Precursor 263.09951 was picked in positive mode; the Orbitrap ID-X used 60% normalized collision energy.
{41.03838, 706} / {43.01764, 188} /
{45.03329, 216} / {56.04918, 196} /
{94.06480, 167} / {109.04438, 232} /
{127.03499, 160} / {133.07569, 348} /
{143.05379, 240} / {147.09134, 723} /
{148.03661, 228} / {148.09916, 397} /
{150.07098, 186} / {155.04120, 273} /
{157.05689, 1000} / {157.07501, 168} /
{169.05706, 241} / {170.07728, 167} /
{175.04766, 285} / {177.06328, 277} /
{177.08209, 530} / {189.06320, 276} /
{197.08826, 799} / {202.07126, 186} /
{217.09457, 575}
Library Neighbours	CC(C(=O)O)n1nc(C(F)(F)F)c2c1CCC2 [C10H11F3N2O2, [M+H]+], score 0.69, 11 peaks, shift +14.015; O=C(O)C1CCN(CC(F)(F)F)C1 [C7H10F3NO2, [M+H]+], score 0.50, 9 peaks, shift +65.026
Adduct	[M+H]+
Neutral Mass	262.0929
Formula	C11H13F3N2O2
Fragments	197.08826 C10H11F2N2+; 157.05689 C7H7F2N2+; 147.09134 C9H11N2+
Smiles	CCC(C(=O)O)n1nc(C(F)(F)F)c2c1CCC2
